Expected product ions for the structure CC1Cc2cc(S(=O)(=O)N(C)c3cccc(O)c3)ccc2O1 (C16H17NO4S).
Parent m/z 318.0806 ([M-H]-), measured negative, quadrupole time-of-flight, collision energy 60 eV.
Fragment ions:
abundant (> 30 %): m/z 120.045 132.058 132.062 133.067 197.995
Ion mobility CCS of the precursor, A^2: 187.9
